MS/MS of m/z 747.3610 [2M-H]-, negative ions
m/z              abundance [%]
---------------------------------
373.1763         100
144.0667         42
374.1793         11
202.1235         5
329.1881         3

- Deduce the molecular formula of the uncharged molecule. C20H26N2O5
- Proposed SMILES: CC(C)c1ccc(N2CCC(C(=O)N3CCOC(CC(=O)O)C3)C2=O)cc1
- Identify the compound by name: 2-(4-{2-oxo-1-[4-(propan-2-yl)phenyl]pyrrolidine-3-carbonyl}morpholin-2-yl)acetic acid
- Which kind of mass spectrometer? Bruker timsTOF Pro 2
- CE: 20/40/60 eV combined
- Collision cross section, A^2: 266.8
